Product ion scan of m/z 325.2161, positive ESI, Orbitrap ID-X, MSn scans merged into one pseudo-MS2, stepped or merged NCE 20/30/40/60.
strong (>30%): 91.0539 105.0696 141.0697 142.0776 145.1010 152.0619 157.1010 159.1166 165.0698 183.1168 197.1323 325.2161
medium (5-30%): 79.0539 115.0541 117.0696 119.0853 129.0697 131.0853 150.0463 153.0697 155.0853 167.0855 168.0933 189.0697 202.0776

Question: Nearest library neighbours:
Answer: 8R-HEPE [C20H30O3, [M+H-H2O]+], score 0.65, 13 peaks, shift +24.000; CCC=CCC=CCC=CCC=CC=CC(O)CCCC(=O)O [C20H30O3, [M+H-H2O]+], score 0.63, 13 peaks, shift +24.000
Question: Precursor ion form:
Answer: [M+H-2H2O]+
Question: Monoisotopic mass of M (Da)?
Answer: 360.2301
Question: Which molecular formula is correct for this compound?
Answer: C22H32O4
Question: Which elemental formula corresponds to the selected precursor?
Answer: C22H29O2+
Question: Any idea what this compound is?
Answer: Iloprost
Question: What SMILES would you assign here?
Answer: CC#CCC(C)C(O)C=CC1C(O)CC2CC(=CCCCC(=O)O)CC21
